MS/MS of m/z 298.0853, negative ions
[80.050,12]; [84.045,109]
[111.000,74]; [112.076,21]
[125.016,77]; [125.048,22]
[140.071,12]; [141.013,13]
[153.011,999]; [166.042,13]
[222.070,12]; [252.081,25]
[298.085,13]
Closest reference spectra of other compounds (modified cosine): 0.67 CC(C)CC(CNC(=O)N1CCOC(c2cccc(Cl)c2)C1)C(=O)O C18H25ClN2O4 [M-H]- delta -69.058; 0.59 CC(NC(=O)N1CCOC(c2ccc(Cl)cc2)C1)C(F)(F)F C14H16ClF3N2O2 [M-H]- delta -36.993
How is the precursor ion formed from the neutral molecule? [M-H]-
Mass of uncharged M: 299.0924
Possible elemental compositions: C14H18ClNO4 (+0.5 ppm), C8H10F5N7 (+2.6 ppm), C10H16F3N3O2S (+3.5 ppm), C10H11F2N7O2 (-5.5 ppm), C9H18FN3O5S (-8.5 ppm); 39 CHNOPSFCl formulas within 10 ppm
Formula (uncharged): C14H18ClNO4
What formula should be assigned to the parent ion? C14H17ClNO4-
The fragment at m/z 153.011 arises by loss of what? C6H11NO3
Canonical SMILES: CC(O)(CN1CCOC(c2cccc(Cl)c2)C1)C(=O)O
Name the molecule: 3-[2-(3-chlorophenyl)morpholin-4-yl]-2-hydroxy-2-methylpropanoic acid
Instrument: Bruker timsTOF Pro 2
Energy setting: 40 eV
Collision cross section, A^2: 171.0
